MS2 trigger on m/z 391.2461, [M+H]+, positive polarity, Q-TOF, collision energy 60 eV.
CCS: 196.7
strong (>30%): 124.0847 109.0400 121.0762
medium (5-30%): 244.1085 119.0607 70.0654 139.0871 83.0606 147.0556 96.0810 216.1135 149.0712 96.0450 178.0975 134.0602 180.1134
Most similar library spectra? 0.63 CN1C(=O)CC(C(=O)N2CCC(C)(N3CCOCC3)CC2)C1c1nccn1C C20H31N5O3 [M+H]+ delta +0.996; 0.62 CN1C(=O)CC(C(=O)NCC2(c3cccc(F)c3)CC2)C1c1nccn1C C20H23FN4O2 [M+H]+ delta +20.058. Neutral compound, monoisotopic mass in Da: 390.2379. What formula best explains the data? C19H30N6O3. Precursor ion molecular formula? C19H31N6O3+. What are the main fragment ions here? 244.1085 C13H14N3O2+; 147.0556 C8H7N2O+; 139.0871 C7H11N2O+; 121.0762 C7H9N2+; 119.0607 C7H7N2+; 109.0400 C5H5N2O+; 83.0606 C4H7N2+; 70.0654 C4H8N+. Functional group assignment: amide; lactam; tertiary amine; piperidine; pyrazole. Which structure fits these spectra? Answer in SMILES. c1(C2C(C(=O)NC3CCN(CC(=O)N(C)C)CC3)CC(=O)N2C)ccnn1C.
